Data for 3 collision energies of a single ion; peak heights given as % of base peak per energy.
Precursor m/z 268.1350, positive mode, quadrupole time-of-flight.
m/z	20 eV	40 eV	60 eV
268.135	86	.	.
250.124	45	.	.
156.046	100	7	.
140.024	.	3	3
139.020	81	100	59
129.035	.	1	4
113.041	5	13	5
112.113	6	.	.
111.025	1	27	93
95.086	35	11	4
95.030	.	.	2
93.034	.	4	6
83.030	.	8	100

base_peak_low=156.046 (C7H7FNO2+); base_peak_high=83.030 (C5H4F+)
Adduct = [M+H]+
Formula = C14H18FNO3
Smiles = O=C(NC1CCCCC1CO)c1ccc(F)c(O)c1
Name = 4-fluoro-3-hydroxy-N-[2-(hydroxymethyl)cyclohexyl]benzamide
